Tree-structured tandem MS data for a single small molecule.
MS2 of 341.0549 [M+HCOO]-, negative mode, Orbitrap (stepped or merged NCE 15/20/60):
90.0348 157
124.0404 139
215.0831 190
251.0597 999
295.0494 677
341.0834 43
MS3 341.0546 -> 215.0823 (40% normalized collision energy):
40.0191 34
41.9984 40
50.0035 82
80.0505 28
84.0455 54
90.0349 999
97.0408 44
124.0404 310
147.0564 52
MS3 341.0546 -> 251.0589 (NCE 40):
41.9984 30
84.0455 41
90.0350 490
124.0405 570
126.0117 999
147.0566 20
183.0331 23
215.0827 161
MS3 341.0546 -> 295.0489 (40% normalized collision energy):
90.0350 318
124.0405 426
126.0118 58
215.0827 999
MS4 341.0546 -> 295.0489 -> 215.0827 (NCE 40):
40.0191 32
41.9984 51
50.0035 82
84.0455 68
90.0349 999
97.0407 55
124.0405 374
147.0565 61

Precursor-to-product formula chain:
C14H14ClN2O6- -(C2H3ClO4)-> C12H11N2O2-
C14H14ClN2O6- -(C2H2O4)-> C12H12ClN2O2-
C14H14ClN2O6- -(CH2O2)-> C13H12ClN2O4- -(CHClO2)-> C12H11N2O2-
1. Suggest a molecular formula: C13H13ClN2O4
2. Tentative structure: O=C(CNC(=O)C1CC1)Nc1ccc(Cl)c(C(=O)O)c1
